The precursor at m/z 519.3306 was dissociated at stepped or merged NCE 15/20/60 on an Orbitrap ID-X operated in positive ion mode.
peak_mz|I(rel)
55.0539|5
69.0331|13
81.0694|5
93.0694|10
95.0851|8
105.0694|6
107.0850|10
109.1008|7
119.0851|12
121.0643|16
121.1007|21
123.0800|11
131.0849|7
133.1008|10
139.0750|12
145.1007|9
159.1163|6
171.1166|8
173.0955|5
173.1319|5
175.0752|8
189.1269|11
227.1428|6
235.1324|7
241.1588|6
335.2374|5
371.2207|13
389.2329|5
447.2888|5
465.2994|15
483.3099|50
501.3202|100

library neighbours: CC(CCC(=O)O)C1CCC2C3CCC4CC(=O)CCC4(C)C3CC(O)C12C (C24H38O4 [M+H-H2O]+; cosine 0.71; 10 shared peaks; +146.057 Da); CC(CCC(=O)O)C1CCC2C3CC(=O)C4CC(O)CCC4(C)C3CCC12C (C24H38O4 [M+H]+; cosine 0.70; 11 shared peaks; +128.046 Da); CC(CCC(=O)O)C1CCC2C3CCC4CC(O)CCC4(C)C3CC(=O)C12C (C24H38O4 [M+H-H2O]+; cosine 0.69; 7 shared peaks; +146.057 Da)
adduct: [M+H]+
candidate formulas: C25H46F4O6 (+0.5 ppm), C30H46O7 (-2.0 ppm), C28H45F3O5 (+2.7 ppm), C22H47FN2O10 (+3.6 ppm), C23H46ClF3N4O3 (+4.4 ppm); 67 CHNOPSFCl formulas within 5 ppm
formula: C30H46O7
fragments: 501.3202 C30H45O6+; 483.3099 C30H43O5+; 465.2994 C30H41O4+; 121.1007 C9H13+; 121.0643 C8H9O+
class: Prenol lipids
np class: Terpenoids > Triterpenoids > Lanostane, Tirucallane and Euphane triterpenoids
smiles: CC(CC(=O)CC(C)C1CC(O)C2(C)C3=C(C(=O)CC12C)C1(C)CCC(O)C(C)(C)C1CC3O)C(=O)O
name: Ganoderic Acid C2
reported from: Ganoderma lucidum
